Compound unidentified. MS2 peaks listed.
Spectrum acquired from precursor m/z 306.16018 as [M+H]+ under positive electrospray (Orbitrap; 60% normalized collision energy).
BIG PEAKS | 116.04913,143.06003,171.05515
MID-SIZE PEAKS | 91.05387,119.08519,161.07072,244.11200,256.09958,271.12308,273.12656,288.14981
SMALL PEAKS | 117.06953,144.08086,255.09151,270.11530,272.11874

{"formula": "C19H19N3O", "smiles": "Cc1cc(C)c(NC(=O)c2cc3ccccc3nc2N)c(C)c1", "name": "2-amino-N-(2,4,6-trimethylphenyl)quinoline-3-carboxamide"}
